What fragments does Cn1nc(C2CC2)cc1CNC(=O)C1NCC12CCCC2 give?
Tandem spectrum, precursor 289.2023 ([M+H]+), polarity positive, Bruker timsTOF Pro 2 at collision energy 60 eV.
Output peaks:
mz_values = [178.0982, 150.1032, 150.0663, 135.0925, 122.0848, 119.0616, 109.0767, 108.0822, 108.0688, 107.0612, 106.0638, 105.0459, 104.0486, 95.0612, 94.0658, 93.0575, 92.0497, 91.0551, 79.0543, 77.0397];
intensity_values = [24, 7, 37, 100, 9, 14, 12, 16, 8, 7, 7, 8, 8, 31, 49, 15, 7, 14, 8, 9];
annotation = ["C9H12N3O+", "C8H12N3+", "C7H8N3O+", "C8H11N2+", "C7H10N2+", "C7H7N2+", "C6H9N2+", "C7H10N+", "C6H8N2+", "C6H7N2+", "C7H8N+", "C6H5N2+", "C7H6N+", "C5H7N2+", "C6H8N+", "C6H7N+", "C6H6N+", "C7H7+", "C6H7+", "C6H5+"]
